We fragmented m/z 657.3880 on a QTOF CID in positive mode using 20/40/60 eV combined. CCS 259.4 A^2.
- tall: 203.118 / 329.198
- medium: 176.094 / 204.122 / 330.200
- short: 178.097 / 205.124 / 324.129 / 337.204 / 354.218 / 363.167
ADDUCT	[2M+H]+
FORMULA	C18H24N4O2
SMILES	CC(=O)N1CCc2cc(NC(C)c3nc(C(C)(C)C)no3)ccc21
